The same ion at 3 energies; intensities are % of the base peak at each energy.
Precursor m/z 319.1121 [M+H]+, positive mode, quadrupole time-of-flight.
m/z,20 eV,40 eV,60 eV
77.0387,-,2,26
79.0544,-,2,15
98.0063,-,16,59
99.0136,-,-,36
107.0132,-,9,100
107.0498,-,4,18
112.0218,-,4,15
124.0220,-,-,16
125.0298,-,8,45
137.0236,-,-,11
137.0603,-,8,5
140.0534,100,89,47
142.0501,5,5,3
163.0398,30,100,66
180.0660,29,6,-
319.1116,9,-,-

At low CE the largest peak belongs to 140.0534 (C7H10NS+); by high CE, 107.0132 (C6H3O2+) is largest.
{"fragments": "180.0660 C9H10NO3+; 163.0398 C9H7O3+; 140.0534 C7H10NS+; 137.0236 C7H5O3+; 125.0298 C6H7NS+; 124.0220 C6H6NS+; 112.0218 C5H6NS+; 107.0498 C7H7O+", "formula": "C16H18N2O3S", "smiles": "CCC(C)(NC(=O)c1cccc2c1OCCO2)c1nccs1"}
